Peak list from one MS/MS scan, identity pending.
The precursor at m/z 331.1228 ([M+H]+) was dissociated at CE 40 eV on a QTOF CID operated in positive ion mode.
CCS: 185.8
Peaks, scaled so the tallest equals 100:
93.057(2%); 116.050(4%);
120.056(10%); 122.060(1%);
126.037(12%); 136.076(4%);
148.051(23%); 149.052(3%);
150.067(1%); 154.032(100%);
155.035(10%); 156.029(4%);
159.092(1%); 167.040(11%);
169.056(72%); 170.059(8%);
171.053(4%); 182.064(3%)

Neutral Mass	330.1150
Precursor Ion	C16H19N4O2S+
Fragments	171.053 C10H7N2O+
Formula	C16H18N4O2S
Rdbe	10
Groups	methoxy, aniline nitrogen, thioether, benzene ring, pyrazole
Smiles	COc1cc(SC)ccc1NCc1cc(-c2cnn(C)c2)no1
